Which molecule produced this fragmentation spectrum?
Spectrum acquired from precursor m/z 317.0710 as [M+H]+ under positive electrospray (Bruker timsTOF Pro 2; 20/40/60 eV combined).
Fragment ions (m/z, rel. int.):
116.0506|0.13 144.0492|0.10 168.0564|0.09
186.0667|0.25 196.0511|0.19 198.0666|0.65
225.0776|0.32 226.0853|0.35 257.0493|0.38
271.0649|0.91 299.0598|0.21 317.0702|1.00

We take [M+H]+, so the intact neutral weighs 317.0710 - 1.0073 = 316.0637 Da.
Of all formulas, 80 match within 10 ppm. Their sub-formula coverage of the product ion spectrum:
C14H12N4O3S +2.3 ppm, 100%
C12H17N2O4PS -3.0 ppm, 100%
C13H17ClN2O3S -3.5 ppm, 100%
Parsimony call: C14H12N4O3S (+2.3 ppm, RDBE 11) beats C12H17N2O4PS, which covers the fragments equally but needs more heteroatom kinds.
Going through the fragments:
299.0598 C14H11N4O2S+, loss of water (H2O)
271.0649 C13H11N4OS+, loss of formic acid (or H2O + CO) (CH2O2)
257.0493 C12H9N4OS+, loss of acetic acid (C2H4O2)
225.0776 C12H9N4O+, loss of C2H4O2S
196.0511 C11H6N3O+, loss of C3H7NO2S
Annotation: C(SCC(=O)O)c1nc2c(cnn2-c2ccccc2)c(=O)[nH]1, C14H12N4O3S
